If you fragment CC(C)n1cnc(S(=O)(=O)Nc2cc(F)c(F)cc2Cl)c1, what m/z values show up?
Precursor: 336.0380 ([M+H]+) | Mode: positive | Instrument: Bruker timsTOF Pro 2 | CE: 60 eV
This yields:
Intense (30-100%): 163.000 | Moderate (5-30%): 87.001,101.020,109.077,127.023,130.991 | Faint (0-5%): 80.050,128.032
